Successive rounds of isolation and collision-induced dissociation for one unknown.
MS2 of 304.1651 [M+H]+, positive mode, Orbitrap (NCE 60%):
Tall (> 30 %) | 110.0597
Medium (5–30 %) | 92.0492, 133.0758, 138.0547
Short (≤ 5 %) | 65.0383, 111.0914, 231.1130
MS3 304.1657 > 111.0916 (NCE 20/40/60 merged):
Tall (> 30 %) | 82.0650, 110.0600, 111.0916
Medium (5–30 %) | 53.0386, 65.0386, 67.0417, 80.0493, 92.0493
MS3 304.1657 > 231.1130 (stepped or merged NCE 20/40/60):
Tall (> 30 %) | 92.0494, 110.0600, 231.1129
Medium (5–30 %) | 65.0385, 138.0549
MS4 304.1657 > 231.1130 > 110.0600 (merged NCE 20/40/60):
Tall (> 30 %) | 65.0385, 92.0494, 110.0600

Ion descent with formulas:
C16H22N3O3+ -(C10H11NO3)-> C6H11N2+
C16H22N3O3+ -(C3H7NO)-> C13H15N2O2+ -(C7H7NO)-> C6H8NO+
Formula	C16H21N3O3
Smiles	c1ccc(C)nc1C(=O)N1C(C(=O)N(C)C)CC2OCCC21
